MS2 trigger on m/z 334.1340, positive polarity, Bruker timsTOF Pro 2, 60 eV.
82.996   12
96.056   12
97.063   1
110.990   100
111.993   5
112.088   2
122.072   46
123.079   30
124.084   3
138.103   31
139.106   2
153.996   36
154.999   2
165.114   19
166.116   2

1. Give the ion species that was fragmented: [M+H]+
2. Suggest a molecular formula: C15H19N5O2S
3. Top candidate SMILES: CC(C)c1nnc2n1CCN(C(=O)c1ccc(C(N)=O)s1)C2C
4. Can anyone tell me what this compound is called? 5-[8-methyl-3-(propan-2-yl)-5H,6H,7H,8H-[1,2,4]triazolo[4,3-a]pyrazine-7-carbonyl]thiophene-2-carboxamide
